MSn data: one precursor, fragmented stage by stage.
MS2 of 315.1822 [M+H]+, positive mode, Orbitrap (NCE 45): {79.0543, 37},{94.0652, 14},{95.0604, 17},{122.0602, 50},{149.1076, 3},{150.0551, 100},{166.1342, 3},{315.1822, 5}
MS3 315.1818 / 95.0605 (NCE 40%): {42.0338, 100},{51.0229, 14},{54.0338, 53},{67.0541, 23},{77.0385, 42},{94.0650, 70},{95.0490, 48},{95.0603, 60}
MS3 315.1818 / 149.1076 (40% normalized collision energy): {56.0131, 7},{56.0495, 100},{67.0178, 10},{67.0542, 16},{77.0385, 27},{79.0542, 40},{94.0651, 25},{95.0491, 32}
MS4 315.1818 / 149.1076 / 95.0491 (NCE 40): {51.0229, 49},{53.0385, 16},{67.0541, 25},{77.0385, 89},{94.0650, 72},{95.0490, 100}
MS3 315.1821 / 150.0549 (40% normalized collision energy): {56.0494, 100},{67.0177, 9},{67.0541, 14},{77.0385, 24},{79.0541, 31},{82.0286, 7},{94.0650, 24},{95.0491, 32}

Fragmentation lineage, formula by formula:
C17H23N4O2+, minus C12H16N2O2 gives C5H7N2+
C17H23N4O2+, minus C8H10N2O2 gives C9H13N2+
C17H23N4O2+, minus C9H15N3 gives C8H8NO2+
{"formula": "C17H22N4O2", "smiles": "CCc1cc(C(=O)N2CCC(Cc3cnn(C)c3)C2)cc(=O)[nH]1"}
